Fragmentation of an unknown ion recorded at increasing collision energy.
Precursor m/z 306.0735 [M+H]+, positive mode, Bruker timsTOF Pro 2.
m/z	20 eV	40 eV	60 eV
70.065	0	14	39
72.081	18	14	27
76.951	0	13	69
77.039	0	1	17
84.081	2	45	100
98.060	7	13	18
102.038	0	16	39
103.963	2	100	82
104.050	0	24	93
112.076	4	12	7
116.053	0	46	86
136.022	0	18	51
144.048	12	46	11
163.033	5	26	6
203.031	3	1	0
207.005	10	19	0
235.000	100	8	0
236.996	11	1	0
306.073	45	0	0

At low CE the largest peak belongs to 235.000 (C10H7N2OS2+); by high CE, 84.081 (C5H10N+) is largest.
{"fragments": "235.000 C10H7N2OS2+; 207.005 C9H7N2S2+; 163.033 C8H7N2S+; 144.048 C6H10NOS+; 116.053 C5H10NS+; 112.076 C6H10NO+; 102.038 C4H8NS+; 98.060 C5H8NO+", "formula": "C14H15N3OS2", "smiles": "O=C(CSc1nc(-c2ccccc2)ns1)N1CCCC1", "name": "2-[(3-phenyl-1,2,4-thiadiazol-5-yl)sulfanyl]-1-(pyrrolidin-1-yl)ethan-1-one"}
